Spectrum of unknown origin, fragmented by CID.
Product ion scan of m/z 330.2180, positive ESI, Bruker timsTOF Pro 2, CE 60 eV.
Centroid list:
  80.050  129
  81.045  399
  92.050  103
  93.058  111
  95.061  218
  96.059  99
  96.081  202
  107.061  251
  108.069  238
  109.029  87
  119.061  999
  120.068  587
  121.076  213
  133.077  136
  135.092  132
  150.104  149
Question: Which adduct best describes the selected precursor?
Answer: [M+H]+
Question: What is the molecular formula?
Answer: C19H27N3O2
Question: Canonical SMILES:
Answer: CCCOc1ccc(OCCN2CCCC(c3ccn[nH]3)C2)cc1
